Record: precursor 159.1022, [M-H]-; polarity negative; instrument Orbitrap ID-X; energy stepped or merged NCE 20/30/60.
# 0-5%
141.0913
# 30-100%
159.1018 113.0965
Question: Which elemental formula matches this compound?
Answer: C8H16O3
Question: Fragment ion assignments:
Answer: 113.0965 C7H13O-
Question: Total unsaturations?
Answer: 1
Question: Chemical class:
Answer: Hydroxy acids and derivatives
Question: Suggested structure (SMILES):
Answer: CCCCCCC(O)C(=O)O
Question: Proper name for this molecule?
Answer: 2-HYDROXYOCTANOIC ACID
